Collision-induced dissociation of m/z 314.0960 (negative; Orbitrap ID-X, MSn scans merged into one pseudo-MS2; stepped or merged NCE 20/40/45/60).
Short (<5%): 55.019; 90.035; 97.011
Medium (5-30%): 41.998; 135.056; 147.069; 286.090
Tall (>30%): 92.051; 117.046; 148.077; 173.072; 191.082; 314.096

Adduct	[M-H]-
Formula	C16H17N3O2S
Diagnostic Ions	41.998 = cyanate
Smiles	CCC(=O)Nc1ccc(C(=O)NN=Cc2sccc2C)cc1
Name	N-[4-({2-[(3-methyl-2-thienyl)methylene]hydrazino}carbonyl)phenyl]propanamide
